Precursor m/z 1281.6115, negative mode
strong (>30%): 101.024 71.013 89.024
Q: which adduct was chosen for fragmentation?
[M+HCOO]-
What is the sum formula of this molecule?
C59H96O27
Give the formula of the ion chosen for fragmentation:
C60H97O29-
How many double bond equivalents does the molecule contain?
12
Any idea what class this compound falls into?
Lipids and lipid-like molecules / Prenol lipids
Resolved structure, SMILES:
CC1OC(OCC2OC(OCC3OC(OC(=O)C45CCC(C)(C)CC4C4=CCC6C7(C)CCC(OC8OCC(O)C(O)C8OC8OC(CO)C(O)C(O)C8O)C(C)(CO)C7CCC6(C)C4(C)CC5)C(O)C(O)C3O)C(O)C(O)C2O)C(O)C(O)C1O
Compound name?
Cauloside F
Predominant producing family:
Ranunculaceae
Which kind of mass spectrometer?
Orbitrap ID-X
Which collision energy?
NCE 15/20/60 merged
